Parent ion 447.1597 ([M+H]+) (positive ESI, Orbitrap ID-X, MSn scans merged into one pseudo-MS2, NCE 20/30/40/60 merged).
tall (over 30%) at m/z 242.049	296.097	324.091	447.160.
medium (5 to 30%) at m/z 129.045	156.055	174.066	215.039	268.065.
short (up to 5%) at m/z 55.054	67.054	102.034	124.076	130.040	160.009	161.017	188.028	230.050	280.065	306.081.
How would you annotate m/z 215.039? C10H7N4S+. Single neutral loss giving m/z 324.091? C7H9NO. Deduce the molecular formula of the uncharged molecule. C23H22N6O2S. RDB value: 16. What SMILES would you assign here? COc1cccc(NC(=O)C2CCN(c3nc4ccc(-c5cncnc5)nc4s3)CC2)c1. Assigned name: N-(3-METHOXYPHENYL)-1-[5-(PYRIMIDIN-5-YL)-[1,3]THIAZOLO[5,4-B]PYRIDIN-2-YL]PIPERIDINE-4-CARBOXAMIDE.
